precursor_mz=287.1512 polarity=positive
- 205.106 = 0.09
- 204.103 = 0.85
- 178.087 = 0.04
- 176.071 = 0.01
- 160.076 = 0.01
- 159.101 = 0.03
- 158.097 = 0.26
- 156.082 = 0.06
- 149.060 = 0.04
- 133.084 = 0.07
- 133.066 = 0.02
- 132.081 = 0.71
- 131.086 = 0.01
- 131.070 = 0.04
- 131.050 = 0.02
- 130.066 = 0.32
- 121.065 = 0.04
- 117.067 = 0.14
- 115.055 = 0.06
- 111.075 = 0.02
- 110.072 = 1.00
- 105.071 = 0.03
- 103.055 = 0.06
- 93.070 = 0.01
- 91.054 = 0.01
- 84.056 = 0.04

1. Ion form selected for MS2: [M+H]+
2. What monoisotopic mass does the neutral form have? 286.1430
3. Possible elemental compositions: C12H19FN4O3 (-0.7 ppm), C7H20ClFN8O (+2.3 ppm), C15H18N4O2 (+3.3 ppm); 22 CHNOPSFCl formulas within 10 ppm
4. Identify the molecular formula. C15H18N4O2
5. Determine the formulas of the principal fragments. 204.103 C12H14NO2+, 132.081 C9H10N+, 110.072 C5H8N3+
6. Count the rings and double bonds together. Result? 9
7. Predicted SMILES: Cc1n[nH]c(C(C)N2Cc3ccccc3C(C(=O)O)C2)n1
8. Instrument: Bruker timsTOF Pro 2
9. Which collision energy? 40 eV
10. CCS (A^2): 164.8
